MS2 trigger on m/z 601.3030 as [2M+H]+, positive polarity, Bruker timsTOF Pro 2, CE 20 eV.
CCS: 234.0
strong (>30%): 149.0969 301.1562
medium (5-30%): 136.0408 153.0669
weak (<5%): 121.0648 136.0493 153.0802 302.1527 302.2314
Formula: C17H20N2O3
Fragments: 301.1562 C17H21N2O3+, 153.0669 C7H9N2O2+, 149.0969 C10H13O+
Smiles: CCC(NC(=O)Cn1ccccc1=O)c1ccc(OC)cc1
Name: N-[1-(4-methoxyphenyl)propyl]-2-(2-oxo-1,2-dihydropyridin-1-yl)acetamide
